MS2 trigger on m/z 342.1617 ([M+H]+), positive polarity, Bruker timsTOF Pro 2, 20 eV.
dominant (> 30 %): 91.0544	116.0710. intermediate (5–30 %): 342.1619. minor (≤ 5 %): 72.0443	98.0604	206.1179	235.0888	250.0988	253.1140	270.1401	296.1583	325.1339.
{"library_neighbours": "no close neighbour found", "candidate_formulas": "C19H20FN3O2 (+1.4 ppm), C14H21ClFN7 (+3.9 ppm), C11H25ClFN7S (-6.0 ppm), C17H19F4N3 (+8.5 ppm), C16H21F6N (-10.0 ppm); 44 CHNOPSFCl formulas within 10 ppm", "formula": "C19H20FN3O2", "precursor_ion": "C19H21FN3O2+", "fragments": "116.0710 C5H10NO2+, 91.0544 C7H7+", "diagnostic_ions": "91.0544 = benzyl/tropylium", "smiles": "CC(OCc1ccccc1)C(=O)NCCNc1cccc(F)c1C#N"}
